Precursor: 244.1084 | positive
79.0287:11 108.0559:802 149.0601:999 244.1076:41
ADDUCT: [M+H]+
FORMULA: C13H13N3O2
RDBE: 9
SMILES: c1cnc(NCc2ccc3c(c2)OCCO3)nc1
INSTRUMENT: Bruker timsTOF Pro 2
COLLISION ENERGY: 20 eV
CCS: 151.7
